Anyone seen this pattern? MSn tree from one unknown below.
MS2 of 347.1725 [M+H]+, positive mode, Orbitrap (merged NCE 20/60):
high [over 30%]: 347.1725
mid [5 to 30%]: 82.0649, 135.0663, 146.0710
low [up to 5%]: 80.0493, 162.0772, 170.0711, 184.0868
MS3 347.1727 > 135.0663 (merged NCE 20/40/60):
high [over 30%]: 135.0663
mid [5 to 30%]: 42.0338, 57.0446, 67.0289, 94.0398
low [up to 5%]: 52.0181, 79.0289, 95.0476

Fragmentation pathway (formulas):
C18H19N8+ -(C12H12N4)-> C6H7N4+
- Based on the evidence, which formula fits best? C18H18N8
- Can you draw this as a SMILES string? Cc1nnc2ccc(N3CC4CN(c5cccnc5C#N)CC4C3)nn12
